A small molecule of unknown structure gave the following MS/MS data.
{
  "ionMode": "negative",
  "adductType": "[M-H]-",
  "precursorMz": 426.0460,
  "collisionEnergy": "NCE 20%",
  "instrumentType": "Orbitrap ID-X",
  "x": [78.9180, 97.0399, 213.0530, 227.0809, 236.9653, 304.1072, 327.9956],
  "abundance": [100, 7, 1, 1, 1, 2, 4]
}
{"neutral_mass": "427.0532", "precursor_ion": "C20H17BrN3O3-", "formula": "C20H18BrN3O3", "rdbe": "13", "groups": "amide, benzene ring, aryl bromide", "smiles": "Cc1cc(NC(=O)C(Cc2ccccc2)NC(=O)c2ccccc2Br)no1"}
